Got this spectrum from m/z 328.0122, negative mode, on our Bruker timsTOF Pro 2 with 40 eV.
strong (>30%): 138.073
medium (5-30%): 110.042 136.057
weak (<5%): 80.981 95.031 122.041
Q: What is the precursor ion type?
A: [M-H]-
Q: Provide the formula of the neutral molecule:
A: C13H12FNO4S2
Q: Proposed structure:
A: CCN(c1cccc(F)c1)S(=O)(=O)c1cc(C(=O)O)cs1
Q: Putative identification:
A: 5-[ethyl(3-fluorophenyl)sulfamoyl]thiophene-3-carboxylic acid
